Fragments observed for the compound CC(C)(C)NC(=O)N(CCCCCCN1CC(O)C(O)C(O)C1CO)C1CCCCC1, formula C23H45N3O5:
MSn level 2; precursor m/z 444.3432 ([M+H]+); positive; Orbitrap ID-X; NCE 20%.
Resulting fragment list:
m/z:182.1904 I:11 ion:C12H24N+, m/z:345.2749 I:100 ion:C18H37N2O4+, m/z:353.2428 I:2 ion:C19H33N2O4+, m/z:371.2543 I:7 ion:C19H35N2O5+, m/z:444.3435 I:37 ion:C23H46N3O5+
